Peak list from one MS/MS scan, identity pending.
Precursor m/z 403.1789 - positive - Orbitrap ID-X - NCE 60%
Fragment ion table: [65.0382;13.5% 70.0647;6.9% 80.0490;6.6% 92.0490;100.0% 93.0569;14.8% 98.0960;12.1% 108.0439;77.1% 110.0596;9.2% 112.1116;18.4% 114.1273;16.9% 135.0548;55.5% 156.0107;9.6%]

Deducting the [M+H]+ adduct from the precursor gives 403.1789 - 1.0073 = 402.1716 Da.
Taking C20H26N4O3S from the 61 candidates at 5 ppm (-2.3 ppm error, RDBE 10).
MS2 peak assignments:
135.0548 C7H7N2O+, loss of C13H20N2O2S
114.1273 C7H16N+, loss of C13H11N3O3S
112.1116 C7H14N+, loss of C13H13N3O3S
93.0569 C6H7N+, loss of C14H20N3O3S
92.0490 C6H6N+, loss of C14H21N3O3S
Candidate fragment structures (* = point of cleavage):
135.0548 *C(=O)NCc1cccnc1
114.1273 *N1CC(C)CC(C)C1
112.1116 *N1CC(C)CC(C)C1
93.0569 *Cc1cccnc1
This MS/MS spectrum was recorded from CC1CC(C)CN(S(=O)(=O)c2ccc(NC(=O)NCc3cccnc3)cc2)C1, which has the formula C20H26N4O3S.
